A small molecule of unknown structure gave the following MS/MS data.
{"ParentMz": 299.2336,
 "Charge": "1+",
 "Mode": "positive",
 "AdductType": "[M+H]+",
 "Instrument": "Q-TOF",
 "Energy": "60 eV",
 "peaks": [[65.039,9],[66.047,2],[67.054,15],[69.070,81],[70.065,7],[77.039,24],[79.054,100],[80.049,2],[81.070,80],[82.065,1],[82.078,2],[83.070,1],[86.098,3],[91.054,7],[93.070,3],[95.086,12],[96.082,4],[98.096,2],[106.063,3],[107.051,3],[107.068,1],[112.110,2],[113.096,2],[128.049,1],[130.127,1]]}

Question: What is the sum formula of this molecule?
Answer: C16H30N2O3
Question: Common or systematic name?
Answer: 1-(2,6-dimethyloxan-4-yl)-3-[2-(3-ethoxycyclobutyl)ethyl]urea
Question: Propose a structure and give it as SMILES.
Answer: C1(C)CC(NC(=O)NCCC2CC(OCC)C2)CC(C)O1
